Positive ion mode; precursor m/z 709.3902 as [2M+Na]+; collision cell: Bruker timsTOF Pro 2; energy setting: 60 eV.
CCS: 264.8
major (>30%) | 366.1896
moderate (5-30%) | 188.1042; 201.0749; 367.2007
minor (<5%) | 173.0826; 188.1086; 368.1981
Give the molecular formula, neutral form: C18H25N5O2
Connectivity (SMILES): Cc1nc2n(n1)CCCC2NC(=O)NC(C)C(C)Oc1ccccc1
